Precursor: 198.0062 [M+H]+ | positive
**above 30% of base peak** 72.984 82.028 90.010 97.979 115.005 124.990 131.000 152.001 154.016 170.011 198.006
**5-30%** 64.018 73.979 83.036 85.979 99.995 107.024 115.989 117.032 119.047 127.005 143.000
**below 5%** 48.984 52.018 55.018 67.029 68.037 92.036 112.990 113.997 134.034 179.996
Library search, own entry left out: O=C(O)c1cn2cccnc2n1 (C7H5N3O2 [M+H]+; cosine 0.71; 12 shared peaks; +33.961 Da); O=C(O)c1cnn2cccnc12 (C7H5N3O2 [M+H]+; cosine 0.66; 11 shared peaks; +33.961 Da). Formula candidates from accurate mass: C6H4N3O3P (-0.5 ppm), C7H4ClN3O2 (-1.4 ppm), C5H8FNO2S2 (+4.4 ppm). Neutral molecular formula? C7H4ClN3O2. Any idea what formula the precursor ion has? C7H5ClN3O2+. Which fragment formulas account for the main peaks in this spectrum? 179.996 C7H3ClN3O+, 170.011 C6H5ClN3O+, 154.016 C6H5ClN3+, 152.001 C6H3ClN3+, 119.047 C6H5N3+, 117.032 C6H3N3+. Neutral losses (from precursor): H2O (water) to 179.996, CO (carbon monoxide) to 170.011, CO2 (carbon dioxide) to 154.016, CH2O2 (formic acid (or H2O + CO)) to 152.001. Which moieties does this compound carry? carboxylic acid, imidazole, pyrimidine, aryl chloride. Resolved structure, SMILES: O=C(O)c1cn2cc(Cl)cnc2n1. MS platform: Orbitrap ID-X. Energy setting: NCE 60%.
